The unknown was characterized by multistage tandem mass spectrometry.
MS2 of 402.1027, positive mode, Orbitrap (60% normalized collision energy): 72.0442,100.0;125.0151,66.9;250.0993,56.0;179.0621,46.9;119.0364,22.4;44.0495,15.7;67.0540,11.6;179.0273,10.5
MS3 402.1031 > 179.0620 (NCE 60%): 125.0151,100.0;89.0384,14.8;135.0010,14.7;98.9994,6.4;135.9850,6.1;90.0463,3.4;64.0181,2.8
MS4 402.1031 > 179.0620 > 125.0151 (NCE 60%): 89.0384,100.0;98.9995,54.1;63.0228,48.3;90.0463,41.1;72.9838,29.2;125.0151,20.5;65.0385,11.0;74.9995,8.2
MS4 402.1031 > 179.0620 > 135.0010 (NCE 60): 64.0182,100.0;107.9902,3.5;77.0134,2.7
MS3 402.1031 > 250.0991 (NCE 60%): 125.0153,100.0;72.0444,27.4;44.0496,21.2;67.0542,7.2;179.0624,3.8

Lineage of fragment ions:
C20H21ClN3O2S+ -(C9H9N3O2S)-> C11H12Cl+ -(C4H6)-> C7H6Cl+
C20H21ClN3O2S+ -(C6H4N2OS)-> C14H17ClNO+
Which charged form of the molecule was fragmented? [M+H]+
What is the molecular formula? C20H20ClN3O2S
Assigned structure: O=C(NCCn1cnc2ccsc2c1=O)C1(c2ccc(Cl)cc2)CCCC1
